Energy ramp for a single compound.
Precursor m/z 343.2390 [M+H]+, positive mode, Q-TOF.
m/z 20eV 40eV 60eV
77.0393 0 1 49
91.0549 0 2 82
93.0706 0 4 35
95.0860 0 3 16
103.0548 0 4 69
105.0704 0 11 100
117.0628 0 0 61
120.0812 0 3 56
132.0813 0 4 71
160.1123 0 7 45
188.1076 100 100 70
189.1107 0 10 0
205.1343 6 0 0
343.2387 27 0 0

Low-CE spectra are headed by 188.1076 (C12H14NO+); high-CE spectra are headed by 105.0704 (C8H9+).
1. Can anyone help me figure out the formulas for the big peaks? 188.1076 C12H14NO+, 160.1123 C11H14N+, 132.0813 C9H10N+, 120.0812 C8H10N+, 105.0704 C8H9+, 103.0548 C8H7+, 95.0860 C7H11+, 93.0706 C7H9+
2. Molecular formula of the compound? C21H30N2O2
3. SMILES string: O=C1CCCN1Cc1ccc(CNC2CCOCC23CCCC3)cc1
